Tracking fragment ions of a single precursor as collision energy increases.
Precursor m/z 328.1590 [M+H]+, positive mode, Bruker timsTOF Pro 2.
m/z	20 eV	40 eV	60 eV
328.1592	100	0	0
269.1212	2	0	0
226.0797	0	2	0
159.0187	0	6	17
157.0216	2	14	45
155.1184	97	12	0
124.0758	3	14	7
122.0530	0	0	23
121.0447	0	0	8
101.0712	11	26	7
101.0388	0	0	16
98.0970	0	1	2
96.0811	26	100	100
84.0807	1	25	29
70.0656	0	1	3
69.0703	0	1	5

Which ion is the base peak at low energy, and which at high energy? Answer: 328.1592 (C16H24ClFN3O+) and 96.0811 (C6H10N+), respectively.
1. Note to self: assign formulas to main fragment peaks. 157.0216 C8H7ClF+; 155.1184 C8H15N2O+; 124.0758 C7H10NO+; 122.0530 C8H7F+; 101.0712 C4H9N2O+; 101.0388 C8H5+; 96.0811 C6H10N+; 84.0807 C5H10N+
2. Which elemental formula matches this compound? C16H23ClFN3O
3. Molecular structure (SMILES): CNC(=O)CN1CCC(NCc2c(F)cc(C)cc2Cl)CC1
4. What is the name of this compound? 2-(4-{[(2-chloro-6-fluoro-4-methylphenyl)methyl]amino}piperidin-1-yl)-N-methylacetamide
